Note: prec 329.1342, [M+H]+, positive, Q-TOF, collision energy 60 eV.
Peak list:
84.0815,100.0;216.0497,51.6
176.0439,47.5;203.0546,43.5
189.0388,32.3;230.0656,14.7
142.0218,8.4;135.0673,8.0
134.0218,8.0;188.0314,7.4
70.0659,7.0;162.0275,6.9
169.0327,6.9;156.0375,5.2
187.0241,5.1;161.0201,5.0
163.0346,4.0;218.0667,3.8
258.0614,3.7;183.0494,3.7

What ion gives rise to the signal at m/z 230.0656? C8H7F3N5+. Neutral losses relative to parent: C4H9N (pyrrolidine) to 258.0614. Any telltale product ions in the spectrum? 70.0659 = pyrrolinium (proline/pyrrolidine immonium). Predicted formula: C13H15F3N6O. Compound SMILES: CN(CC(=O)N1CCCC1)c1cc(C(F)(F)F)nc2ncnn12.
